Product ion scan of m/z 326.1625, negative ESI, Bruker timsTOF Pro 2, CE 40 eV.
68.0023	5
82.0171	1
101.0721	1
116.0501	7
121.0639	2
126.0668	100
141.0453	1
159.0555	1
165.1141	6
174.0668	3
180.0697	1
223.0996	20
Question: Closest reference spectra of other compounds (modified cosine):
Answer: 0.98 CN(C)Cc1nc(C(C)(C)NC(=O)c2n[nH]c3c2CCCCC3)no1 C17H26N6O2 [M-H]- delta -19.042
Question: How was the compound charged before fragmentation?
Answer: [M-H]-
Question: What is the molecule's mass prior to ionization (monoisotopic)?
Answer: 327.1695
Question: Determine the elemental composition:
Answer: C17H21N5O2
Question: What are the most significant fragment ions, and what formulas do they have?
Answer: 223.0996 C13H11N4-, 165.1141 C8H13N4-, 126.0668 C5H8N3O-, 116.0501 C8H6N-, 68.0023 C2N2O-
Question: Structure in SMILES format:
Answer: CN(C)Cc1nc(C(C)(C)NC(=O)c2cc3ccccc3[nH]2)no1
